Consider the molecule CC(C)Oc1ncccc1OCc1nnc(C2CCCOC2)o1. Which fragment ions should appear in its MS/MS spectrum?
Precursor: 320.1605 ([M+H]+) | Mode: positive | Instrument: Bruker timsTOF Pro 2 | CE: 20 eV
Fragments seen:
113.060	3
149.035	3
166.061	3
167.082	3
168.090	10
210.137	7
278.115	100
320.161	7
CCS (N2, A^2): 176.3
